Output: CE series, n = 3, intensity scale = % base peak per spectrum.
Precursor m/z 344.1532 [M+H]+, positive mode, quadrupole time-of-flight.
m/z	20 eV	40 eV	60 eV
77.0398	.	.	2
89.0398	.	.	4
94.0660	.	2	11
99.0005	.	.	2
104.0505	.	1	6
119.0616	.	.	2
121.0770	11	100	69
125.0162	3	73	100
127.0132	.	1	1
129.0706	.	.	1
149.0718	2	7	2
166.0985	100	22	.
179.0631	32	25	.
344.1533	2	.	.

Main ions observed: 179.0631 C11H12Cl+, 125.0162 C7H6Cl+, 94.0660 C6H8N+
Candidate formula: C19H22ClN3O
SMILES: O=C(NC1(c2ccc(Cl)cc2)CCCC1)C1CCCc2[nH]cnc21
